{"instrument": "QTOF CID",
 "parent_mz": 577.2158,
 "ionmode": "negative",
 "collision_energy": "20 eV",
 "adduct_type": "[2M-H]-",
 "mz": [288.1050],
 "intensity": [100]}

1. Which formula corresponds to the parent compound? C16H16FNO3
2. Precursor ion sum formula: C32H31F2N2O6-
